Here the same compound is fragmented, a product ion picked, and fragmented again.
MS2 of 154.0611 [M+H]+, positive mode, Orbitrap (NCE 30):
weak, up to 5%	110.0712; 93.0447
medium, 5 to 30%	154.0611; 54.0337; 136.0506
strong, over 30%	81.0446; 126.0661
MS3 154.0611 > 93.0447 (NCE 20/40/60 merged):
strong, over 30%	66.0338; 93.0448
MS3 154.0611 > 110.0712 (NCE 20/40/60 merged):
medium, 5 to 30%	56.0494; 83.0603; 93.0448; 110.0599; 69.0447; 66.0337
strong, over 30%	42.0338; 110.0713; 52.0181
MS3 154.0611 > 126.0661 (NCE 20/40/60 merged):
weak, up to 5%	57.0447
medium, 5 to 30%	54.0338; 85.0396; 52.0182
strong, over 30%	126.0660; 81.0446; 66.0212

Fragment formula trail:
C6H8N3O2+ -(CH3NO2)-> C5H5N2+
C6H8N3O2+ -(CO2)-> C5H8N3+
C6H8N3O2+ -(CO)-> C5H8N3O+
Q: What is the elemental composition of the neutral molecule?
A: C6H7N3O2
Q: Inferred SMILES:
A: CNc1cnc(C(=O)O)cn1
